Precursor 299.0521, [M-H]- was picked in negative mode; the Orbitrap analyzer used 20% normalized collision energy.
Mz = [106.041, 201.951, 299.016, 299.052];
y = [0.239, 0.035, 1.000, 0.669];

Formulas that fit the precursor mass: C13H9FN6S (+0.1 ppm), C12H11ClF2N4O (+1.4 ppm), C8H12F3N4O3P (-1.8 ppm), C20H9FO2 (+2.4 ppm), C6H12F4N2O7 (+4.4 ppm); 29 CHNOPSFCl formulas within 5 ppm
Which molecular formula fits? C13H9FN6S
